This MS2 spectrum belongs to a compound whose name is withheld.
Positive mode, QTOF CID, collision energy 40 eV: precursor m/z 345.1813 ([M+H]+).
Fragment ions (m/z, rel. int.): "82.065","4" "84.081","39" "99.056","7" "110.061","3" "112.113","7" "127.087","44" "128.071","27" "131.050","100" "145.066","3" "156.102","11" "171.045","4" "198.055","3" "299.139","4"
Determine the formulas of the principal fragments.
171.045 C11H7O2+, 156.102 C8H14NO2+, 131.050 C9H7O+, 128.071 C6H10NO2+, 127.087 C6H11N2O+, 112.113 C7H14N+, 84.081 C5H10N+, 82.065 C5H8N+
Annotation, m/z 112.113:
C7H14N+
Proposed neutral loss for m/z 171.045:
C8H18N2O2
Neutral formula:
C19H24N2O4
Substructures:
amide, carbamate, benzene ring, piperidine, furan
What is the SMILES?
CCOC(=O)N1CCC(NC(=O)CCc2cc3ccccc3o2)CC1
